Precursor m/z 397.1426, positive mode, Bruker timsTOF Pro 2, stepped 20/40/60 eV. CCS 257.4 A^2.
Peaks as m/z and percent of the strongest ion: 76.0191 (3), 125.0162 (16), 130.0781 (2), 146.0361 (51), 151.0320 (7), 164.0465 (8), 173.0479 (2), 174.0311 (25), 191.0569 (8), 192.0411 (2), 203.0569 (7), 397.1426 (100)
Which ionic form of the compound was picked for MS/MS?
[M+H]+
How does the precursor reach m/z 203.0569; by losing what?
C12H15Cl
Molecular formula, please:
C21H21ClN4O2
Which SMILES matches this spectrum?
c12cnc(C(=O)N3CCCCCC3Cc3ccccc3Cl)cc1c(=O)[nH]cn2
